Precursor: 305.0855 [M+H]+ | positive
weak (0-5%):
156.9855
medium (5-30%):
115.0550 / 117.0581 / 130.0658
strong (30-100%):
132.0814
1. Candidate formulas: C16H14ClFN2O (+1.2 ppm), C6H12ClF3N8O (+2.5 ppm), C11H14ClF5N2 (+5.4 ppm), C8H13ClN8O3 (-5.6 ppm), C13H20O4S2 (-6.8 ppm); 60 CHNOPSFCl formulas within 10 ppm
2. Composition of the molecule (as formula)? C16H14ClFN2O
3. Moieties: amide, benzene ring, pyridine, aryl fluoride, aryl chloride
4. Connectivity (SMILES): c1(C(=O)NC2CCc3ncccc3C2)cc(F)ccc1Cl
5. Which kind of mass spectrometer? Bruker timsTOF Pro 2
6. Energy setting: 40 eV
7. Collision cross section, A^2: 168.1
